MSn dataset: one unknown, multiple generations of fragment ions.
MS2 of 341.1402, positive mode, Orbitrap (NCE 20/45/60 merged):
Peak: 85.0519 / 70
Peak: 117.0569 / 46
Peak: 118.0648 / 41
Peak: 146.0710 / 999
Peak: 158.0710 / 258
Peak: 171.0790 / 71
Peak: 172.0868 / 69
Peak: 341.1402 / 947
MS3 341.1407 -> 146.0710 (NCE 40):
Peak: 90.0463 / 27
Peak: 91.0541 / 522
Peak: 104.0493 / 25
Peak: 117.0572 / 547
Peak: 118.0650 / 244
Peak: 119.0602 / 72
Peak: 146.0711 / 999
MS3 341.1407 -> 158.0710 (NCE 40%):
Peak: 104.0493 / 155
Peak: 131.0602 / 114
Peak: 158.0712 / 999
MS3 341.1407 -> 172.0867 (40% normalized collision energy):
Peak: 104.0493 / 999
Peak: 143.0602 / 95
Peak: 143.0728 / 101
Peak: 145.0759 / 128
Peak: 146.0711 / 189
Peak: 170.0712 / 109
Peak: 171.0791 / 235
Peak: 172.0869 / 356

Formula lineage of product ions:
C18H18FN4O2+ -(C10H10FNO2)-> C8H8N3+
C18H18FN4O2+ -(C9H10FNO2)-> C9H8N3+
C18H18FN4O2+ -(C8H8FNO2)-> C10H10N3+
Question: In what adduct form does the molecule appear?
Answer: [M+H]+
Question: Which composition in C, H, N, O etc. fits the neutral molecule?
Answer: C18H17FN4O2
Question: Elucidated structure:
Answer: Fc1ccc(OCC(=O)NCCn2cc(-c3ccncc3)cn2)cc1
